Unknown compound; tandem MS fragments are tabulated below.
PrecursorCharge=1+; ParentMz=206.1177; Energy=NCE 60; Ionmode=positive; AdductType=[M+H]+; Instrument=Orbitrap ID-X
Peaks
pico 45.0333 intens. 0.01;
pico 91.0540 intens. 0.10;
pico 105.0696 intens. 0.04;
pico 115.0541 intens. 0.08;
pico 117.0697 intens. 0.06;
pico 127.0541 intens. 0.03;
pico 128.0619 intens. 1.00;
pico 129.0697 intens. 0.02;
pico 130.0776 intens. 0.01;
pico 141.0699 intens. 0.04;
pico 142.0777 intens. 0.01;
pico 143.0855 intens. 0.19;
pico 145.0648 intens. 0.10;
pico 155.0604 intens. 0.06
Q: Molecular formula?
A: C12H15NO2
Q: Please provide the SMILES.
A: NC1(C(=O)O)CCCCc2ccccc21
